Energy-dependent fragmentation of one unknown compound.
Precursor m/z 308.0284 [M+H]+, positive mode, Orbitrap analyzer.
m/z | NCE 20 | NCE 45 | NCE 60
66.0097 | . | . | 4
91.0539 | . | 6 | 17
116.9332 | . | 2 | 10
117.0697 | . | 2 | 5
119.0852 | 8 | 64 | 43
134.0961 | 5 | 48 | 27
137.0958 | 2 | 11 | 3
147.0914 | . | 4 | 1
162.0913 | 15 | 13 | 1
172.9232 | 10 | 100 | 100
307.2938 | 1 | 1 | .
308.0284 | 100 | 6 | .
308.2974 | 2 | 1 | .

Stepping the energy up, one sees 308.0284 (C14H15BrNO2+) lose its lead to 172.9232 (C5H2BrO2+).
{"formula": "C14H14BrNO2", "smiles": "c1(C(=O)Nc2c(C)cc(C)cc2C)ccc(Br)o1", "name": "5-bromo-N-mesityl-2-furamide"}
